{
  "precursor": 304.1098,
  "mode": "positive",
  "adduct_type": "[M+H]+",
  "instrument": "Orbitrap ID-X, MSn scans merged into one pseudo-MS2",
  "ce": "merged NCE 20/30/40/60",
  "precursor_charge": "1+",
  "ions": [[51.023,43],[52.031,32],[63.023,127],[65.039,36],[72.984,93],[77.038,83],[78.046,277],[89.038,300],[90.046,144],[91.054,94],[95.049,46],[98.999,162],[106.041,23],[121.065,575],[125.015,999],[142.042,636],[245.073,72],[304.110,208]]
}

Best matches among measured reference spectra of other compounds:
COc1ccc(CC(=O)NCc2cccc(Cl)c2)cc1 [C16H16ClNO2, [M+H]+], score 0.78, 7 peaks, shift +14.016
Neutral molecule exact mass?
303.1026
Neutral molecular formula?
C17H18ClNO2
Give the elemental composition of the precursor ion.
C17H19ClNO2+
What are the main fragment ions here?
142.042 C7H9ClN+; 125.015 C7H6Cl+; 121.065 C8H9O+; 91.054 C7H7+; 90.046 C7H6+; 89.038 C7H5+; 78.046 C6H6+; 63.023 C5H3+
Superclass/class:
Benzenoids > Phenol ethers
What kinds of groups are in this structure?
amide, methoxy, benzene ring, aryl chloride
Any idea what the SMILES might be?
COc1ccc(CCC(=O)NCc2ccccc2Cl)cc1
